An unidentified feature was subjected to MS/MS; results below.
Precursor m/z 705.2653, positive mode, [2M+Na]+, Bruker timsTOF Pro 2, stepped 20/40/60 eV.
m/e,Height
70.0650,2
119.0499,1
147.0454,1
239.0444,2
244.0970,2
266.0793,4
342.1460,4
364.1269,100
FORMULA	C18H19N3O4
SMILES	CCc1nc(C2CCCN2C(=O)C2Cc3ccccc3C(=O)O2)no1
